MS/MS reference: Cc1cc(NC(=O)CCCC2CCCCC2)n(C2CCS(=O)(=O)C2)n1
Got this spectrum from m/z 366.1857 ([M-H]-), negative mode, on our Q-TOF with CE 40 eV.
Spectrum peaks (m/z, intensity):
96.0573 100 C4H6N3-
151.1130 7 C10H15O-
248.1779 55 C14H22N3O-
Ion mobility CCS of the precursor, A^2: 195.0
